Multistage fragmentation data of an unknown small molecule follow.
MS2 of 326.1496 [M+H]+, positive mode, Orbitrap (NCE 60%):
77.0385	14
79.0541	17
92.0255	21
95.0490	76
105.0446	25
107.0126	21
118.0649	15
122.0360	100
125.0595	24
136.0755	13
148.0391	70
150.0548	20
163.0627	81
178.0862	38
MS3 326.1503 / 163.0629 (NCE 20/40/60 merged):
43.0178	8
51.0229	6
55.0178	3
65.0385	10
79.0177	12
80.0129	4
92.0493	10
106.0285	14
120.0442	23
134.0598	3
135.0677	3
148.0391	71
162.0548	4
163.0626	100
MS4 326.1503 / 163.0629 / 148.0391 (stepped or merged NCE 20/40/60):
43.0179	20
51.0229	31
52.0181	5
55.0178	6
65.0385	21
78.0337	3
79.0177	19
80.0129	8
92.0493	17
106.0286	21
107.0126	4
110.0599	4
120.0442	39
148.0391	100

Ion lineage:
C18H20N3O3+, minus C9H11N2O gives C9H9NO2+, minus CH3 gives C8H6NO2+
- Chemical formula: C18H19N3O3
- In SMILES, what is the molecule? COc1ccc(C(C)=Nn2c(C)cc(C)c(C#N)c2=O)c(OC)c1
